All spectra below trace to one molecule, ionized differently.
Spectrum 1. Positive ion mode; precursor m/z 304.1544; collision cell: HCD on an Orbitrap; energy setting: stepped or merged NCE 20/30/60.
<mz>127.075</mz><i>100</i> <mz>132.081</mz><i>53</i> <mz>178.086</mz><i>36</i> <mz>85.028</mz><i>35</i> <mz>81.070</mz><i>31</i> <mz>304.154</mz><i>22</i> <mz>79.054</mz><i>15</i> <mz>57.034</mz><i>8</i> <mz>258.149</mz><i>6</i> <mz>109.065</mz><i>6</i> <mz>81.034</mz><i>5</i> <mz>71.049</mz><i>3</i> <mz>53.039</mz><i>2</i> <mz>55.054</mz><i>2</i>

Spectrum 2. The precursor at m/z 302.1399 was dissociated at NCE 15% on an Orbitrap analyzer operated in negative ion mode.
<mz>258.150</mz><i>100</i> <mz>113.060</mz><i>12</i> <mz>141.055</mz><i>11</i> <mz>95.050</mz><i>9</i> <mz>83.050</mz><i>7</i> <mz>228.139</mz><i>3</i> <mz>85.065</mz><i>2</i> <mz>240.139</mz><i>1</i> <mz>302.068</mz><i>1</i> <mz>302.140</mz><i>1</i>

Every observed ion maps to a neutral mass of 303.1471 from 304.1544 as [M+H]+, 303.1472 from 302.1399 as [M-H]-.
formula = C17H21NO4
fragments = from the [M+H]+ precursor, 178.086 C10H12NO2+, 132.081 C9H10N+, 127.075 C7H11O2+, 85.028 C4H5O2+, 81.070 C6H9+
smiles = C(CC1CCCO1)C(=O)N1CCc2ccccc2C1C(=O)O
